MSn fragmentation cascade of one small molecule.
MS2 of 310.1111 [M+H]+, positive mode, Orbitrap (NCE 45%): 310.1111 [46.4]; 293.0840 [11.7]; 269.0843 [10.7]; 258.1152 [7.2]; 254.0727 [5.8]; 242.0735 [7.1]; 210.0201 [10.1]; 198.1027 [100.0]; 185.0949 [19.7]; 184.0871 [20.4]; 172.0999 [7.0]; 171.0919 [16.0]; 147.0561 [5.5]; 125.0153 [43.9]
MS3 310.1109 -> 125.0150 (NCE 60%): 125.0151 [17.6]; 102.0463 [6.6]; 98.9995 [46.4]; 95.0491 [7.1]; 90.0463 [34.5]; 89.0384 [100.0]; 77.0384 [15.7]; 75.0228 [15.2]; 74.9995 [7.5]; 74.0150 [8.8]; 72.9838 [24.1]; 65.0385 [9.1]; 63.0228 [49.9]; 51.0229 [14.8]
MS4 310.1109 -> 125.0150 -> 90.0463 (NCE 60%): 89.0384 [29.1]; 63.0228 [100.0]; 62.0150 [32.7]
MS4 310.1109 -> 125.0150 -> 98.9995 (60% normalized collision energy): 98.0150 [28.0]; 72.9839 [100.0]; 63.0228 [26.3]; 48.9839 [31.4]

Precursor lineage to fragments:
C18H17ClN3+ -(C11H11N3)-> C7H6Cl+ -(Cl)-> C7H6+
C18H17ClN3+ -(C11H11N3)-> C7H6Cl+ -(C2H2)-> C5H4Cl+
1. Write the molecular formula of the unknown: C18H16ClN3
2. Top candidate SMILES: c1(C)cc2n(n1)C(c1ccc(Cl)cc1)Nc1c(C)cccc1-2
3. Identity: 5-(4-chlorophenyl)-2,7-dimethyl-5,6-dihydropyrazolo[1,5-c]quinazoline
